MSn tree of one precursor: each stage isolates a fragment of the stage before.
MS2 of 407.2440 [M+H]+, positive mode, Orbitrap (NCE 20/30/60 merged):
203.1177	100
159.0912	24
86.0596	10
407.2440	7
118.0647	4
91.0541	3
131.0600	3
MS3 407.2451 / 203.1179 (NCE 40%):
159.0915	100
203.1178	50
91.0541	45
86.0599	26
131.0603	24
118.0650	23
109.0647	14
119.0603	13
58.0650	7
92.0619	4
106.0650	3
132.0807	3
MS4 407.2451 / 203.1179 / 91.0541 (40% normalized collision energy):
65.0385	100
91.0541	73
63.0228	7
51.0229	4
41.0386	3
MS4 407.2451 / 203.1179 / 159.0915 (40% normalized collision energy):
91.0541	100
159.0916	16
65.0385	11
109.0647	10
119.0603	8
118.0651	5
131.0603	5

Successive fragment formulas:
C24H31N4O2+, minus C12H16N2O gives C12H15N2O+, minus C5H8N2O gives C7H7+
C24H31N4O2+, minus C12H16N2O gives C12H15N2O+, minus C2H4O gives C10H11N2+
Predicted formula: C24H30N4O2. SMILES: Cc1ccc(N=C(C(=Nc2ccc(C)cc2)N2CCOCC2)N2CCOCC2)cc1.
